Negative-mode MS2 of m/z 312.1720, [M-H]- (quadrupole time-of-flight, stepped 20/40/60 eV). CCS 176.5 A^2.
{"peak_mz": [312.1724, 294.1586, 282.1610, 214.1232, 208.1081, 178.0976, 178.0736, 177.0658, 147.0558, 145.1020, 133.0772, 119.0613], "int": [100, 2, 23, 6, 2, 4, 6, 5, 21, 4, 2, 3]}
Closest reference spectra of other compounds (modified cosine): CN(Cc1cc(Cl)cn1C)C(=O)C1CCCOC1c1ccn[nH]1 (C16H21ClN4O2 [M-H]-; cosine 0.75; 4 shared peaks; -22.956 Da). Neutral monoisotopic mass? 313.1790. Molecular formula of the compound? C18H23N3O2. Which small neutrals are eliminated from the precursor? CH2O (formaldehyde) to 282.1610. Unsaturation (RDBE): 9. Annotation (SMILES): c1cnc(C2OCCCC2C(=O)N(C)Cc2ccccc2C)[nH]1.
